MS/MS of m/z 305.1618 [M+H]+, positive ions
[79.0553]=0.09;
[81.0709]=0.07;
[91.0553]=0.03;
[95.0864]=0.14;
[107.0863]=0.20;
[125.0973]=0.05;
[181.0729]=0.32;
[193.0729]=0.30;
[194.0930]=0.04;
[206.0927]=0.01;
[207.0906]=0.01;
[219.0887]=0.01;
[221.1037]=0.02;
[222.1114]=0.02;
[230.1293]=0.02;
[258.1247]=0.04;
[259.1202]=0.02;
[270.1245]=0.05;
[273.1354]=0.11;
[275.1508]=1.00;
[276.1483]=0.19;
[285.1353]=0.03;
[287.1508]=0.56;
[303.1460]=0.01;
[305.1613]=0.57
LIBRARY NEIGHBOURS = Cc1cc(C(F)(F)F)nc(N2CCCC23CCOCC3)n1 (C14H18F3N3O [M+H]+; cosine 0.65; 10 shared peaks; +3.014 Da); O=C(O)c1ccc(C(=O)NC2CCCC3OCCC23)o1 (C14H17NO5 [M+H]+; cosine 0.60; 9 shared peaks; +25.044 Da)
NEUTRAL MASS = 304.1535
CANDIDATE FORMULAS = C15H20N4O3 (+3.2 ppm), C14H24O7 (+7.6 ppm), C12H21F5N2O (-9.5 ppm); 22 CHNOPSFCl formulas within 10 ppm
FORMULA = C15H20N4O3
FRAGMENTS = 287.1508 C15H19N4O2+, 275.1508 C14H19N4O2+, 181.0729 C7H9N4O2+
NEUTRAL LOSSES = H2O (water) to 287.1508, CH2O (formaldehyde) to 275.1508
SMILES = O=c1n(C)c(N2CCCC23CCOCC3)c(C#N)c(=O)n1C
NAME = 1,3-dimethyl-6-{8-oxa-1-azaspiro[4.5]decan-1-yl}-2,4-dioxo-1,2,3,4-tetrahydropyrimidine-5-carbonitrile
INSTRUMENT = Bruker timsTOF Pro 2
COLLISION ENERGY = 20 eV
CCS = 168.3
